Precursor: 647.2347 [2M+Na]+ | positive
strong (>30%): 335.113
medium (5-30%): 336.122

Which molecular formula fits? C16H16N4O3. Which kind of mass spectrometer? Bruker timsTOF Pro 2. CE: 20 eV. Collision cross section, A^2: 224.7.
